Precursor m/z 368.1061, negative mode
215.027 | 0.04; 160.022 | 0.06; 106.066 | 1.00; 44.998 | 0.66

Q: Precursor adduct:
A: [M+HCOO]-
Q: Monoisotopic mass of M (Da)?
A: 323.1092
Q: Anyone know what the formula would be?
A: C18H17N3OS
Q: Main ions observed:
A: 215.027 C11H7N2OS-, 160.022 C9H6NS-, 106.066 C7H8N-
Q: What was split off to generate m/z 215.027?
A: C8H11NO2
Q: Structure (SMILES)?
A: Cc1cccc(NC(=O)NCc2cncc(-c3ccsc3)c2)c1
Q: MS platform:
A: Orbitrap ID-X
Q: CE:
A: NCE 60
